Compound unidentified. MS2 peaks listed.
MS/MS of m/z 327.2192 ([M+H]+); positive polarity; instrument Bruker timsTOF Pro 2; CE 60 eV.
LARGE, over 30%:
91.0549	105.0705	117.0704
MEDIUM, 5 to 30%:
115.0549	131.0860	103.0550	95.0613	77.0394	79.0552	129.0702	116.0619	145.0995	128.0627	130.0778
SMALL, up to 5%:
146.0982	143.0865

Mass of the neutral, [M+H]+ basis: 327.2192 - 1.0073 = 326.2119 Da
19 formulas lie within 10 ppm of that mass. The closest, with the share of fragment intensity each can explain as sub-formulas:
C16H27FN4O2 +0.4 ppm, 88%
C19H26N4O +3.9 ppm, 98%
C12H23FN10 +8.6 ppm, 98%
C19H26N4O and C12H23FN10 tie on the fragments. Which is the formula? C19H26N4O (+3.9 ppm, RDBE 9).
Fragment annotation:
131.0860 C10H11+, loss of C9H16N4O
117.0704 C9H9+, loss of C10H18N4O
115.0549 C9H7+, loss of C10H20N4O
105.0705 C8H9+, loss of C11H18N4O
103.0550 C8H7+, loss of C11H20N4O
95.0613 C5H7N2+, loss of C14H20N2O
91.0549 C7H7+, loss of C12H20N4O
Here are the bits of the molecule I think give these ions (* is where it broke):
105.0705 *C(*)(C)c1ccccc1
103.0550 *C(*)(C)c1ccccc1
95.0613 *CCc1cn[nH]c1
All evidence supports C19H26N4O with the connectivity C(CNC(=O)N1CCCC(C)(c2ccccc2)CC1)c1cn[nH]c1.
